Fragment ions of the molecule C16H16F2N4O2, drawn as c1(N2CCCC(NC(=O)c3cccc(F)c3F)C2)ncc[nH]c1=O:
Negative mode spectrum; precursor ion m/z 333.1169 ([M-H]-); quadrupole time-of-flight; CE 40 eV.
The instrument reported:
{"m_z": [73.007, 93.015, 113.021, 122.037, 148.051, 176.083],
 "y": [3.1, 30.5, 100.0, 3.5, 8.1, 47.5]}
CCS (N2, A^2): 174.9
